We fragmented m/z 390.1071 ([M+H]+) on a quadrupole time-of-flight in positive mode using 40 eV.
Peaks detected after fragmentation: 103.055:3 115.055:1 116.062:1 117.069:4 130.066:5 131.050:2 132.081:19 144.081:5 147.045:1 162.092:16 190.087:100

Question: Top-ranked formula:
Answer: C19H14F3N3O3
Question: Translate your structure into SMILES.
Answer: O=C(O)C1CN(Cc2nc(-c3cc(F)c(F)c(F)c3)no2)Cc2ccccc21
